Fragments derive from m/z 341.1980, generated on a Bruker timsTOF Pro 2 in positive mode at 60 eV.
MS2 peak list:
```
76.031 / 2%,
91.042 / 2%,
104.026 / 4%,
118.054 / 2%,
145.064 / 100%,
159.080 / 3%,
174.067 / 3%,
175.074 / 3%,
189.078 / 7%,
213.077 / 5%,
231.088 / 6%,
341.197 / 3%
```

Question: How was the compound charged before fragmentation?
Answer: [M+H]+
Question: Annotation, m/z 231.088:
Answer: C11H11N4O2+
Question: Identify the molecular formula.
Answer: C19H24N4O2
Question: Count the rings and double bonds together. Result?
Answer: 10
Question: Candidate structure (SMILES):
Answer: O=C(c1ccc(-n2cnnc2)cc1)N1CC(O)CC1C1CCCCC1
